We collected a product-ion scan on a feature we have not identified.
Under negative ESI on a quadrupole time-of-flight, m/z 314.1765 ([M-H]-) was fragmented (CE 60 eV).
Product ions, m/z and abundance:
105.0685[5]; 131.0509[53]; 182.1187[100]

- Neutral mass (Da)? 315.1834
- Ion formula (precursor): C19H24NO3-
- What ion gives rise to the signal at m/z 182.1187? C10H16NO2-
- Which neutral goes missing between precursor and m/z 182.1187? C9H8O
- Give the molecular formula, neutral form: C19H25NO3
- Write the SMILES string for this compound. Cc1cccc(CC(=O)N2CCC(C(=O)O)C3CCCCC32)c1
